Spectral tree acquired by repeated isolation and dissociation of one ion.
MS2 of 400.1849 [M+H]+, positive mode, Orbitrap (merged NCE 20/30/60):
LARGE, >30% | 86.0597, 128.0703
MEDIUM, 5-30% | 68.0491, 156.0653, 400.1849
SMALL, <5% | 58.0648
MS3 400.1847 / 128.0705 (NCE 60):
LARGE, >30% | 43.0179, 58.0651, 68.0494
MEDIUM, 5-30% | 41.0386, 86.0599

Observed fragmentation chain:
C19H25F3N3O3+, minus C13H15F3N2O gives C6H10NO2+
Formula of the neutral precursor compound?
C19H24F3N3O3
Canonical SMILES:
CC(=O)N1CC(O)CC1C(=O)NC1CN(CC(F)(F)F)CC1c1ccccc1
